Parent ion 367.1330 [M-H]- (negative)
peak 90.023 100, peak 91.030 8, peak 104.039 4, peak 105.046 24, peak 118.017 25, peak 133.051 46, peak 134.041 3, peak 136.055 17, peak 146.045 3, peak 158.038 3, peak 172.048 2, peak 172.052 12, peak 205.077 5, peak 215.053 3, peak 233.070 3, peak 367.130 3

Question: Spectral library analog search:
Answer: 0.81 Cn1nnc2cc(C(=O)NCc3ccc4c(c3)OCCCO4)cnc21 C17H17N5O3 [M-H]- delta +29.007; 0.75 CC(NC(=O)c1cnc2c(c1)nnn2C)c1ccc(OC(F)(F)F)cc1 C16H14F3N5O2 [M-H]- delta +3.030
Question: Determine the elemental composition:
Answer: C18H17FN6O2
Question: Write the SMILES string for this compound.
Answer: c1nc2c(cc1C(=O)NC1CCN(Cc3ccc(F)cc3)C1=O)nnn2C
Question: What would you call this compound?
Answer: N-{1-[(4-fluorophenyl)methyl]-2-oxopyrrolidin-3-yl}-3-methyl-3H-[1,2,3]triazolo[4,5-b]pyridine-6-carboxamide
Question: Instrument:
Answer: Bruker timsTOF Pro 2
Question: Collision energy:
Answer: 40 eV
Question: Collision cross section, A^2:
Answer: 190.8
